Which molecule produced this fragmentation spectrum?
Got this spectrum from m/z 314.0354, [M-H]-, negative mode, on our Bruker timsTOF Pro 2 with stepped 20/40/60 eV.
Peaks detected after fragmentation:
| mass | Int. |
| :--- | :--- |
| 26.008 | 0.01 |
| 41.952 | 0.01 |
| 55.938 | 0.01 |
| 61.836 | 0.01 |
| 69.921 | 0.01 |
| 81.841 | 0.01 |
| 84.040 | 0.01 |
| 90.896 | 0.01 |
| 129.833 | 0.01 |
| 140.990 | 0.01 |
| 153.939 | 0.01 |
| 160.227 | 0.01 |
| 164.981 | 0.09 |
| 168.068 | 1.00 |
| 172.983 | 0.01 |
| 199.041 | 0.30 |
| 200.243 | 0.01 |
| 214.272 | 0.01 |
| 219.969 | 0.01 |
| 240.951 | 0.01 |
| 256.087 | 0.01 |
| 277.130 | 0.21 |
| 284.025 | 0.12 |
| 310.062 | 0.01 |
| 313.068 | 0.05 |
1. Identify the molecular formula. C14H15Cl2NO3
2. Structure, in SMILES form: O=C(NC1CCC(C(=O)O)CC1)c1c(Cl)cccc1Cl
